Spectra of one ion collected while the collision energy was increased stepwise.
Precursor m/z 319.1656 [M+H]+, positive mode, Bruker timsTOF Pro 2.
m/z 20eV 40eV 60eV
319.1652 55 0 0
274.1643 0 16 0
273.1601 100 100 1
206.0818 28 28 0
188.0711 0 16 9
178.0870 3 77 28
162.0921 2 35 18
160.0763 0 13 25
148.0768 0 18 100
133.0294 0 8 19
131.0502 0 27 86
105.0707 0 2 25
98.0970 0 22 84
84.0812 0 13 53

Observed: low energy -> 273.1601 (C16H21N2O2+) base peak; high energy -> 148.0768 (C9H10NO+) base peak.
Give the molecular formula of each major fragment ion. 273.1601 C16H21N2O2+; 206.0818 C11H12NO3+; 188.0711 C11H10NO2+; 178.0870 C10H12NO2+; 162.0921 C10H12NO+; 160.0763 C10H10NO+; 148.0768 C9H10NO+; 133.0294 C8H5O2+
Based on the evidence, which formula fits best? C17H22N2O4
2D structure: O=C(O)C1c2ccccc2OCCN1CC(=O)N1CCCCC1
